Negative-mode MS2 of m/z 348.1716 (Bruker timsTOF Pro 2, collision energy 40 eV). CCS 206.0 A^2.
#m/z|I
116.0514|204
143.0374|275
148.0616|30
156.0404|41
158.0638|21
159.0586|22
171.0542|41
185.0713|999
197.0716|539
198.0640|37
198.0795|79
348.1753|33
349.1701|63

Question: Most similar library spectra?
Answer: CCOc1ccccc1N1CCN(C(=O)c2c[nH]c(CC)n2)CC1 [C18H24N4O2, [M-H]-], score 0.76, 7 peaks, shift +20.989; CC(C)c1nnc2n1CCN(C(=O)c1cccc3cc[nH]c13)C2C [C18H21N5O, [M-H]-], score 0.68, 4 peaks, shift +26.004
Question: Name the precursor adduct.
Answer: [M-H]-
Question: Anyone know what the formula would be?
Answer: C21H23N3O2
Question: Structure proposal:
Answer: CCOc1ccccc1N1CCN(C(=O)c2c[nH]c3ccccc23)CC1
